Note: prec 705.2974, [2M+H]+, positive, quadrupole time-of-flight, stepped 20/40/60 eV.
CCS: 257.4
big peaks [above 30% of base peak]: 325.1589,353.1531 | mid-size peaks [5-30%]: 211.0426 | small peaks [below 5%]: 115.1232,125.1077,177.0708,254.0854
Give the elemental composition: C17H24N2O4S
Product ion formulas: 353.1531 C17H25N2O4S+; 254.0854 C12H16NO3S+; 211.0426 C10H11O3S+; 125.1077 C7H13N2+; 115.1232 C6H15N2+
Which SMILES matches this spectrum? CCCC1C(=O)NCCN1S(=O)(=O)c1cccc2c1OC(C)(C)C2
